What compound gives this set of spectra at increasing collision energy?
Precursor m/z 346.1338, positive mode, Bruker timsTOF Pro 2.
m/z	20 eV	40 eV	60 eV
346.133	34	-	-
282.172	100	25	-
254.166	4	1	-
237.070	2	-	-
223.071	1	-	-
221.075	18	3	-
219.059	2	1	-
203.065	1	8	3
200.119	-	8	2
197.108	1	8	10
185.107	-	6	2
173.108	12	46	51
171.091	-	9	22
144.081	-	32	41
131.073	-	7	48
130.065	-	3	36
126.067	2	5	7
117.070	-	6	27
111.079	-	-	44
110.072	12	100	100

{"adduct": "[M+H]+", "formula": "C16H19N5O2S", "smiles": "Cc1ccc(C)c(-n2ccnc2S(=O)(=O)Cc2nnc(C)n2C)c1"}
